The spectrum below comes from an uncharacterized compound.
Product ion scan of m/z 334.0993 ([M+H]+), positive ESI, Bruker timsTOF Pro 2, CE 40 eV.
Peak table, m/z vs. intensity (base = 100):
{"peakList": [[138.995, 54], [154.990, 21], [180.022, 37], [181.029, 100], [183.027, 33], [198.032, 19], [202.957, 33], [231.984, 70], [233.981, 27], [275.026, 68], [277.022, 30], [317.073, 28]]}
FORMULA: C13H20ClN3O3S
SMILES: CC(C)N(C)S(=O)(=O)c1ccc(Cl)c(C(=O)NCCN)c1
